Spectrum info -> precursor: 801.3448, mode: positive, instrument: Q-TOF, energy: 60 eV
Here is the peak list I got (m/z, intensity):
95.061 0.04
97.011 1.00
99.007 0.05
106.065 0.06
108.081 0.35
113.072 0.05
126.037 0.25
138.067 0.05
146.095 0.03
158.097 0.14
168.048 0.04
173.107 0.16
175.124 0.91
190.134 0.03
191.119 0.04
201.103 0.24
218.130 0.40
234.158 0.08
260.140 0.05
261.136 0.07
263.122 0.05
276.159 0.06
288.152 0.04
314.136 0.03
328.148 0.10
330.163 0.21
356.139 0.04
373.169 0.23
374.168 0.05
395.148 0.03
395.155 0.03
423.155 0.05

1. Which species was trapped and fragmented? [2M+H]+
2. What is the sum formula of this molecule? C19H24N6O2S
3. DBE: 11
4. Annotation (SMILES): C12(CCN(C(=O)C3(n4cnnn4)CC3)CC1)CC2N(Cc1ccsc1)C(C)=O
